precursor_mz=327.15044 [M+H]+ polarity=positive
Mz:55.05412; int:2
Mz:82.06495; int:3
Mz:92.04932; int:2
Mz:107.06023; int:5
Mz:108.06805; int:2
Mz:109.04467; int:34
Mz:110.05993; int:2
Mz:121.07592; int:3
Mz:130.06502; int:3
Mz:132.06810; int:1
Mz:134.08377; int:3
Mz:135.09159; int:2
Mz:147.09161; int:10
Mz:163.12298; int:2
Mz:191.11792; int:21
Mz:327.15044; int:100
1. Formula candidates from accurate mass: C19H19FN2O2 (+0.3 ppm), C14H20ClFN6 (+3.0 ppm), C11H26N4O3S2 (-4.5 ppm); 22 CHNOPSFCl formulas within 5 ppm
2. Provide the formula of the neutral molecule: C19H19FN2O2
3. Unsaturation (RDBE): 11
4. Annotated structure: O=C(Cc1ccc(F)cc1)Nc1ccc(N2CCCCC2=O)cc1
5. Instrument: Orbitrap ID-X
6. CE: NCE 20/60 merged
